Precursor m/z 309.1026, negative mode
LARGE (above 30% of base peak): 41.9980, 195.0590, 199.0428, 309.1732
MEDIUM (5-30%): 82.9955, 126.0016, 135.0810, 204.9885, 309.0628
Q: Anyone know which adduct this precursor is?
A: [M-H]-
Q: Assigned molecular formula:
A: C13H18N4O3S
Q: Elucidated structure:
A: NC(=O)NC(=O)CCN1CCN(C(=O)c2ccsc2)CC1
Q: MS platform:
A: Orbitrap ID-X
Q: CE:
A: NCE 30%
